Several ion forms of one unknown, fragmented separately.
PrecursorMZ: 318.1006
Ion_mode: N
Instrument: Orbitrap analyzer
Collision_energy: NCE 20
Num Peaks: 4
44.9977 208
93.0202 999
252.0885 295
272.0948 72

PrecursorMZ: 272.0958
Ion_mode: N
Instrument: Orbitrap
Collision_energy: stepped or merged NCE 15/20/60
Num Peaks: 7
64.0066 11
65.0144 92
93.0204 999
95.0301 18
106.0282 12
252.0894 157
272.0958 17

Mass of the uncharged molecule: 273.1024 from 318.1006 as [M+HCOO]-; 273.1031 from 272.0958 as [M-H]-.
Question: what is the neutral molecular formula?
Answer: C13H12FN5O
Question: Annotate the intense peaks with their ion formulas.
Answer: from the [M+HCOO]- precursor, 272.0948 C13H11FN5O-; 252.0885 C13H10N5O-; 93.0202 C3HN4-
Question: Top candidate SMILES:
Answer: CN(Cc1ccccc1F)C(=O)Cn1cnc(C#N)n1
